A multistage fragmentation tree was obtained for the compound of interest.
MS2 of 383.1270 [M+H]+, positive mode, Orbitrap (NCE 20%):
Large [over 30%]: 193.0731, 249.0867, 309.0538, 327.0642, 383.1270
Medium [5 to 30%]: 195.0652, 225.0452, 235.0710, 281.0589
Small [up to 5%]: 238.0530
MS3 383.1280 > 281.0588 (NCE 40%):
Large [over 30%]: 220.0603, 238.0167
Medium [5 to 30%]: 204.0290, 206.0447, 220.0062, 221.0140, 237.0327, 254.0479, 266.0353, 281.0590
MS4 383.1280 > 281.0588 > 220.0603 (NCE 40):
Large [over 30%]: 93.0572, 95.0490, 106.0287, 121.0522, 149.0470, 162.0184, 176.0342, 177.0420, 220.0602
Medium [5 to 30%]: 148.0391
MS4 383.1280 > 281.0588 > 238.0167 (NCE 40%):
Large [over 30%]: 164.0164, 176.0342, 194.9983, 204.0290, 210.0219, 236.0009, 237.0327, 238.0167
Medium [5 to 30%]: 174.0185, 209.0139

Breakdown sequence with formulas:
C17H23N2O6S+ -(C5H10O2)-> C12H13N2O4S+ -(CH3NS)-> C11H10NO4+
C17H23N2O6S+ -(C5H10O2)-> C12H13N2O4S+ -(C2H5N)-> C10H8NO4S+
{"formula": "C17H22N2O6S", "class": "Benzenoids > Phenol ethers > Anisoles", "smiles": "CCCCOC(=O)CSc1nnc(-c2cc(OC)c(OC)c(OC)c2)o1", "name": "butyl {[5-(3,4,5-trimethoxyphenyl)-1,3,4-oxadiazol-2-yl]sulfanyl}acetate"}
